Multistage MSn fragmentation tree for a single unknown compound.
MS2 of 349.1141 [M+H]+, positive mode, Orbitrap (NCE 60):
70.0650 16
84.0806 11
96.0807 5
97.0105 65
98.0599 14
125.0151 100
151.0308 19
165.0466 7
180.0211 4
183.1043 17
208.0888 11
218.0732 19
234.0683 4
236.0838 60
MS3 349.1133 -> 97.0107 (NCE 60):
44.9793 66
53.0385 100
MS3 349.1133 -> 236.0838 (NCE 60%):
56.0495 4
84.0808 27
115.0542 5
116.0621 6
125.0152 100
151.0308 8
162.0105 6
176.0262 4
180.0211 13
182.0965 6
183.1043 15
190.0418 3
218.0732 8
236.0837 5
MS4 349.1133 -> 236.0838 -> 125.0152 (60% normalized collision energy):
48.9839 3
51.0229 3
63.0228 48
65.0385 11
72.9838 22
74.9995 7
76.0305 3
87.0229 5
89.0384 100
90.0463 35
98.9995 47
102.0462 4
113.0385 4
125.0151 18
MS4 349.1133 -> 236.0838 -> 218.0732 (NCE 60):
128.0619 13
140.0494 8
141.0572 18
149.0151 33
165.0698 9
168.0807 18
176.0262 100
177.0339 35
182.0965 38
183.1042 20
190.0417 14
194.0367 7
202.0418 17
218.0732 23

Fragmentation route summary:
C18H22ClN2OS+ -(C13H17ClN2O)-> C5H5S+
C18H22ClN2OS+ -(C5H7NS)-> C13H15ClNO+ -(C6H9NO)-> C7H6Cl+
C18H22ClN2OS+ -(C5H7NS)-> C13H15ClNO+ -(H2O)-> C13H13ClN+
Q: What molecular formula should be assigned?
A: C18H21ClN2OS
Q: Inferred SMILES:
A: C1C(c2ccc(Cl)cc2)CCCCN1C(=O)NCc1cccs1
